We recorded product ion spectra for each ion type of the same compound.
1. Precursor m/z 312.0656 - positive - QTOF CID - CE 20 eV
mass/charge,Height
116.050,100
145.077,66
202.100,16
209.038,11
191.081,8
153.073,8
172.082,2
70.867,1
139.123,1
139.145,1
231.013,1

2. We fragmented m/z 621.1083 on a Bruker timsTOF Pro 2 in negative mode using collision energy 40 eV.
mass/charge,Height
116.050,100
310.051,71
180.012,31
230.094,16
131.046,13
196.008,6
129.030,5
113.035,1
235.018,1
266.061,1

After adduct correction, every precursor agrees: 311.0583 from 312.0656 as [M+H]+, 311.0578 from 621.1083 as [2M-H]-.
FORMULA	C12H13N3O5S
FRAGMENTS	from the [2M-H]- precursor, 180.012 C8H6NO2S-; 131.046 C4H7N2O3-; 129.030 C4H5N2O3-; 116.050 C8H6N-
SMILES	O=S(=O)(Cc1ccc(C#N)cc1)NCC(=O)NCC(=O)O
NAME	2-{2-[(4-cyanophenyl)methanesulfonamido]acetamido}acetic acid
